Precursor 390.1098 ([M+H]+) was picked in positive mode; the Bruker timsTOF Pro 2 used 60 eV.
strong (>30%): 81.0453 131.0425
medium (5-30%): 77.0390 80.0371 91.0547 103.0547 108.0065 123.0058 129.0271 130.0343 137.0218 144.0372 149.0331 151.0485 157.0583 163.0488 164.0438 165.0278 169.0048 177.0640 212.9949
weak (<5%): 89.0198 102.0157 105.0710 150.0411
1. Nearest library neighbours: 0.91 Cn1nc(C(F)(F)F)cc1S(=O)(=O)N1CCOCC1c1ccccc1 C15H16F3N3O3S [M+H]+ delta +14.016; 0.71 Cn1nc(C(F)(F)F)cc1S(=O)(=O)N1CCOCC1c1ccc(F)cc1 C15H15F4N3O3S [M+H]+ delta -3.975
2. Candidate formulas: C16H18F3N3O3S (+1.1 ppm), C12H17FN7O5P (+3.2 ppm), C14H22ClF2NO7 (-7.1 ppm); 154 CHNOPSFCl formulas within 10 ppm
3. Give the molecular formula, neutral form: C16H18F3N3O3S
4. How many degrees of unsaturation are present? 8
5. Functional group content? sulfonamide, benzene ring, morpholine, pyrazole, trifluoromethyl
6. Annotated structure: CC1CN(S(=O)(=O)c2cc(C(F)(F)F)nn2C)C(c2ccccc2)CO1
